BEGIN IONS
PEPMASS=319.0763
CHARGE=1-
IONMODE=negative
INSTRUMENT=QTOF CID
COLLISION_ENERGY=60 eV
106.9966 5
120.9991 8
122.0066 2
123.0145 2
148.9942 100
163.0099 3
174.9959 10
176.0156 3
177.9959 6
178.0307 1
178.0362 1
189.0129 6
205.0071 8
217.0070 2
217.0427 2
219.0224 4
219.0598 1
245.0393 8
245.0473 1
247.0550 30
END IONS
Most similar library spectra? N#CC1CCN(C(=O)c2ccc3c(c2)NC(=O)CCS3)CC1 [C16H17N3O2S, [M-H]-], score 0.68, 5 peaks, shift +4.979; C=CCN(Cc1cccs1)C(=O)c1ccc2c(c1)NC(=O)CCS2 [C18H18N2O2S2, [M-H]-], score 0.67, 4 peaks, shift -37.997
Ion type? [M-H]-
Monoisotopic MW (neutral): 320.0831
What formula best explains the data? C15H16N2O4S
How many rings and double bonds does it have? 9
Structural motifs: carboxylic acid; amide; lactam; thioether; benzene ring; pyrrolidine
Output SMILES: O=C1CCSc2ccc(C(=O)N3CCCC3C(=O)O)cc2N1
